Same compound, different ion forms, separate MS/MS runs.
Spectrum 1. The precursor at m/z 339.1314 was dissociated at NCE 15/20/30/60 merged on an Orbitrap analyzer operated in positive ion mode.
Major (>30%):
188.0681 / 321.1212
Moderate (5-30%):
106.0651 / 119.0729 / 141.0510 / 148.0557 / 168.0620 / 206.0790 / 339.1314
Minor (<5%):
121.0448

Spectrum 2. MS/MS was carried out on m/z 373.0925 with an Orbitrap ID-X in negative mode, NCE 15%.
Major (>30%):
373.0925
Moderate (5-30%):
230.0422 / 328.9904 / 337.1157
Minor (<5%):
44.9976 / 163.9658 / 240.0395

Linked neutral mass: 338.1241 from 339.1314 as [M+H]+; 338.1231 from 373.0925 as [M+Cl]-
Formula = C17H17F3N2O2
Fragments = from the [M+Cl]- precursor, 337.1157 C17H16F3N2O2-
Smiles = Cc1ccc(NC(=O)NCC(O)c2ccc(C(F)(F)F)cc2)cc1
